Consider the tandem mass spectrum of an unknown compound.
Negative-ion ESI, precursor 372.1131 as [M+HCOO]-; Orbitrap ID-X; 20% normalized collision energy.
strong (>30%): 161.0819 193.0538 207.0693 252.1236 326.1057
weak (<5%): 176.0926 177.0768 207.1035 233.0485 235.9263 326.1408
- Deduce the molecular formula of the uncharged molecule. C16H17N5OS
- SMILES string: CC(C)c1nnc2ccc(SCC(=O)Nc3ccccc3)nn12
